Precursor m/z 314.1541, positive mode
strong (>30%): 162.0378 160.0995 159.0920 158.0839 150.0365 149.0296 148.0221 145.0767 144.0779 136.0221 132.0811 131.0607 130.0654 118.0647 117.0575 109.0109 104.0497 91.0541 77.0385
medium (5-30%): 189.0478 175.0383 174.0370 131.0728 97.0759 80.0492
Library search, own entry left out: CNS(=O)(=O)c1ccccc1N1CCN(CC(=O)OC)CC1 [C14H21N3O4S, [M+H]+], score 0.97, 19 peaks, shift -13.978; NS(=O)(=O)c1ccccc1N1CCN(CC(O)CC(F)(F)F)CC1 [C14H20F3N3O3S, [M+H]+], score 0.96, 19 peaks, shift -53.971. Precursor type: [M+H]+. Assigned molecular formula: C14H23N3O3S. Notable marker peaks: 77.0385 = phenyl. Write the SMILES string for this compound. CNS(=O)(=O)c1ccccc1N1CCN(CCOC)CC1. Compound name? 2-[4-(2-methoxyethyl)piperazin-1-yl]-N-methylbenzene-1-sulfonamide. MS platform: Bruker timsTOF Pro 2. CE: 60 eV. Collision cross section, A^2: 165.3.
